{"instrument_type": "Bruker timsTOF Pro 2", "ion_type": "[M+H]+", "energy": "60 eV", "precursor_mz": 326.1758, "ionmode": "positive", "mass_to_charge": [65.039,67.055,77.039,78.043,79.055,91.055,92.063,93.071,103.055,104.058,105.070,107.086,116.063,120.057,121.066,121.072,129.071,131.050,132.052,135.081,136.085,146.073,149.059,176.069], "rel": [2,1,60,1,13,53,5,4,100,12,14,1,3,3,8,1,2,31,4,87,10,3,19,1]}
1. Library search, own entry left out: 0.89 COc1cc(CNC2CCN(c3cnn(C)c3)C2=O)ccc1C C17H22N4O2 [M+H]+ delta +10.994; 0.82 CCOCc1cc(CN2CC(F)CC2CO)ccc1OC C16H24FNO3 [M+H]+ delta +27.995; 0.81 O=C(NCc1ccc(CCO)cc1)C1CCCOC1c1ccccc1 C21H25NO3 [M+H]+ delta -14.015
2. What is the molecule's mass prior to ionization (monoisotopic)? 325.1678
3. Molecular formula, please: C20H23NO3
4. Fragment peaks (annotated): 135.081 C9H11O+, 103.055 C8H7+, 77.039 C6H5+
5. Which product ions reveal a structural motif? 121.066 = methoxybenzyl, 91.055 = benzyl/tropylium, 77.039 = phenyl
6. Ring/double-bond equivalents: 10
7. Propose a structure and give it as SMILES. COc1ccc2c(c1)N(C(=O)c1ccc(C)c(CO)c1)CCCC2
